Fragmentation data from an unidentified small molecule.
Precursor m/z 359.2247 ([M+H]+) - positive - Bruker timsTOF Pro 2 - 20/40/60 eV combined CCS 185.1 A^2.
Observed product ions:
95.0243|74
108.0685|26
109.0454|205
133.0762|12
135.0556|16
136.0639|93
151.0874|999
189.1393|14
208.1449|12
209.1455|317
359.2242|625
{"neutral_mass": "358.2169", "precursor_ion": "C20H28FN4O+", "diagnostic_ions": "109.0454 = fluorobenzyl", "formula": "C20H27FN4O", "name": "1-(3-tert-butyl-1H-pyrazole-4-carbonyl)-4-[(4-fluorophenyl)methyl]-1,4-diazepane", "smiles": "CC(C)(C)c1n[nH]cc1C(=O)N1CCCN(Cc2ccc(F)cc2)CC1"}
